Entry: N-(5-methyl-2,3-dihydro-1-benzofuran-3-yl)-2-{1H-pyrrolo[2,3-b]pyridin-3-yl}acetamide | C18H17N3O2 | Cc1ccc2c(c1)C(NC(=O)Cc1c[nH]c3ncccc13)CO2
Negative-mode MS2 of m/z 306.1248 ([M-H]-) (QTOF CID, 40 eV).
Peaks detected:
107.0507 100 C7H7O-
121.0655 90 C8H9O-
129.0456 67 C8H5N2-
131.0595 60 C8H7N2-
143.0611 32 C9H7N2-
148.0767 58 C9H10NO-
247.0878 86 C16H11N2O-
248.0960 60 C16H12N2O-
Collision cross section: 171.5
